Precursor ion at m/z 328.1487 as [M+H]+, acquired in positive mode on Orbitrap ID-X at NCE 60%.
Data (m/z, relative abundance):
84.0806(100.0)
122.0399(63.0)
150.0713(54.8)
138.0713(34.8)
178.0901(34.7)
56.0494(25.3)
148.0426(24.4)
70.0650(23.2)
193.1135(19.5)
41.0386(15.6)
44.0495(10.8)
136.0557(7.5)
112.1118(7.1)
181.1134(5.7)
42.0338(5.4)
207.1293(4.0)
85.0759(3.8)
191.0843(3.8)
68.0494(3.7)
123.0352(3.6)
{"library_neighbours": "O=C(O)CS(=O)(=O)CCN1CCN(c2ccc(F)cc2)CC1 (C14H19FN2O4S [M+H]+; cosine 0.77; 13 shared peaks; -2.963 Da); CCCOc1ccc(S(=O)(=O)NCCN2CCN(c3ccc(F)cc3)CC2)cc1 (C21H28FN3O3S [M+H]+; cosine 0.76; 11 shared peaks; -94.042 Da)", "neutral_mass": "327.1417", "candidate_formulas": "C15H22FN3O2S (-0.8 ppm), C23H18FN (-2.8 ppm), C17H26ClNOS (-2.9 ppm), C10H17N9O4 (+3.3 ppm), C17H23ClFNO2 (+3.9 ppm); 20 CHNOPSFCl formulas within 5 ppm", "formula": "C15H22FN3O2S", "fragments": "150.0713 C9H9FN+, 138.0713 C8H9FN+, 122.0399 C7H5FN+, 84.0806 C5H10N+, 56.0494 C3H6N+", "smiles": "O=S(=O)(NCCN1CCN(c2ccc(F)cc2)CC1)C1CC1"}
